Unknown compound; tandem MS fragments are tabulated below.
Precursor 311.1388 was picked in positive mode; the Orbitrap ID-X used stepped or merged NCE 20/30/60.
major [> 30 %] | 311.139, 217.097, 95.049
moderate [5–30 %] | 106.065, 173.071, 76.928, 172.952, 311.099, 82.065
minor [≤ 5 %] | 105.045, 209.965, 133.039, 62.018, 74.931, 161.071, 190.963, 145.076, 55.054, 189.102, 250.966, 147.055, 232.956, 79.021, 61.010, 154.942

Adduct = [M+H]+
Formula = C18H18N2O3
Smiles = c1ccccc1OC(=O)Nc1ccc(N2CCCCC2=O)cc1
Name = phenyl N-[4-(2-oxopiperidin-1-yl)phenyl]carbamate
